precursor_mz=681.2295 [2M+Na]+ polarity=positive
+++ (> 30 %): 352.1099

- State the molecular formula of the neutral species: C17H19N3O2S
- Instrument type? Bruker timsTOF Pro 2
- Which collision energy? 20/40/60 eV combined
- CCS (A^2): 251.6
